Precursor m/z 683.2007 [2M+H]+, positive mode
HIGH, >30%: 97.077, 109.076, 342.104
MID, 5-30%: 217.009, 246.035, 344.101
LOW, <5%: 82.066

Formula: C15H20ClN3O2S
Fragments: 246.035 C10H13ClNO2S+, 109.076 C6H9N2+, 97.077 C5H9N2+
Groups: sulfone; secondary amine; benzene ring; pyrazole; aryl chloride
Smiles: CCS(=O)(=O)c1cc(Cl)cc(CNCc2c(C)n[nH]c2C)c1
Instrument: Bruker timsTOF Pro 2
Collision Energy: 60 eV
Ccs: 239.8
